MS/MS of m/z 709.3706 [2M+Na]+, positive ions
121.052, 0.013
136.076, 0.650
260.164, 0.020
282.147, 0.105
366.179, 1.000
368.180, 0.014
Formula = C19H25N3O3
Smiles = COc1ccccc1C(NC(=O)CCC1CCCC1)c1noc(C)n1
Name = 3-cyclopentyl-N-[(2-methoxyphenyl)(5-methyl-1,2,4-oxadiazol-3-yl)methyl]propanamide
Instrument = Bruker timsTOF Pro 2
Collision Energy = 60 eV
Ccs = 274.8
